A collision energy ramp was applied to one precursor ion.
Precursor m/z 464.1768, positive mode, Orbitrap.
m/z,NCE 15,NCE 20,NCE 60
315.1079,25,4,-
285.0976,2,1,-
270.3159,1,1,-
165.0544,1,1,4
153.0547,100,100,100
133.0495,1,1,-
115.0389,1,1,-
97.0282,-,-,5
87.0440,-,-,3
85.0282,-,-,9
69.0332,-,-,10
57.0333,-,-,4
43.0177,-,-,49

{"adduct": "[M+NH4]+", "fragments": "315.1079 C14H19O8+; 153.0547 C8H9O3+; 43.0177 C2H3O+", "formula": "C19H26O12", "class": "Organic oxygen compounds > Organooxygen compounds > Carbohydrates and carbohydrate conjugates", "smiles": "CC(=O)c1ccc(OC2OCC(O)C(O)C2OC2(CO)OC(CO)C(O)C2O)c(O)c1"}
